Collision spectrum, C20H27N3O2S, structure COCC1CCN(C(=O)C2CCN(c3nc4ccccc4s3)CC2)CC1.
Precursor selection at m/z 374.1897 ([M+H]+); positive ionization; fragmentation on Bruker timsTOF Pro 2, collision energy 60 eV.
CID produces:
- 163.033/100
- 189.049/36
- 136.022/15
- 217.080/12
- 98.097/8
- 215.064/6
- 224.165/6
- 162.038/6
CCS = 191.8
